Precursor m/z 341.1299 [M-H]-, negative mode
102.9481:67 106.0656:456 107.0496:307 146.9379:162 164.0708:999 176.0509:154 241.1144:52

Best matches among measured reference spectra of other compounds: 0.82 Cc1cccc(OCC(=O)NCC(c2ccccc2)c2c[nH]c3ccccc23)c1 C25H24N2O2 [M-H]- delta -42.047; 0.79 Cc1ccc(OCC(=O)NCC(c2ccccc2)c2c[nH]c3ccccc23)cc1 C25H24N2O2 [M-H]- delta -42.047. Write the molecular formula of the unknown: C19H19FN2O3. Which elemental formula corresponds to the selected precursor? C19H18FN2O3-. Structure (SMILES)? Cc1ccccc1OCC(=O)NC1CC(=O)N(c2ccc(F)cc2)C1. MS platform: Orbitrap ID-X. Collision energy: NCE 30.
